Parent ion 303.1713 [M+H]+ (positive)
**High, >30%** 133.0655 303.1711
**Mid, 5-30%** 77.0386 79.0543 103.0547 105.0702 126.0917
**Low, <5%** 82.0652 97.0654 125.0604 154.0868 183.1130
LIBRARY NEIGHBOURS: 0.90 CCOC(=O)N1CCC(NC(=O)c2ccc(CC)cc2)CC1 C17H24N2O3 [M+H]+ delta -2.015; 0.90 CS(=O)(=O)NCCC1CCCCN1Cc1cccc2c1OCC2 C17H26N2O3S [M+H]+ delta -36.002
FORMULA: C17H22N2O3
GROUPS: amide; secondary amine; benzene ring; pyrrolidine
SMILES: O=C(NCc1cccc2c1OCC2)C12CNCC1CCOC2
NAME: rac-(3aR,7aR)-N-[(2,3-dihydro-1-benzofuran-7-yl)methyl]-octahydropyrano[3,4-c]pyrrole-3a-carboxamide
INSTRUMENT: Bruker timsTOF Pro 2
COLLISION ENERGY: stepped 20/40/60 eV
CCS: 174.4
